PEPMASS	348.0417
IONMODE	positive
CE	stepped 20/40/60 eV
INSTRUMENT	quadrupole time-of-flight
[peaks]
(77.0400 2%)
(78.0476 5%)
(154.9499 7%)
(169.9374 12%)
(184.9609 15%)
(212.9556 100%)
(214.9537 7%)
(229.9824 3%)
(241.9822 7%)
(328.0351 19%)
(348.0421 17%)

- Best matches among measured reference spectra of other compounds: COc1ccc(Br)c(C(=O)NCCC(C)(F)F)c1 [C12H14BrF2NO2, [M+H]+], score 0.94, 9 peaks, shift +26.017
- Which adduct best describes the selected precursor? [M+H]+
- What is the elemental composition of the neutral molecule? C14H16BrF2NO2
- Formula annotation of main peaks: 328.0351 C14H16BrFNO2+, 241.9822 C9H9BrNO2+, 212.9556 C8H6BrO2+
- Count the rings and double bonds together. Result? 6
- Annotated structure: c1c(OC)ccc(Br)c1C(=O)NCC1CCCC1(F)F
